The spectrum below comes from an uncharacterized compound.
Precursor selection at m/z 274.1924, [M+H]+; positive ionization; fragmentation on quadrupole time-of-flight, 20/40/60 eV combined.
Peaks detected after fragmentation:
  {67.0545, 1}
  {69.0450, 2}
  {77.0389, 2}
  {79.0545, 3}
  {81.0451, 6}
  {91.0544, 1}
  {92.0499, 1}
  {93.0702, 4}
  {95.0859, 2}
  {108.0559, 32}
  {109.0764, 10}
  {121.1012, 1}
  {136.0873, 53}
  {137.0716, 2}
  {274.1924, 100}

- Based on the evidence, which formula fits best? C16H23N3O
- Annotation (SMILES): O=C(CCCC1CCCC1)Nc1cnc(C2CC2)nc1
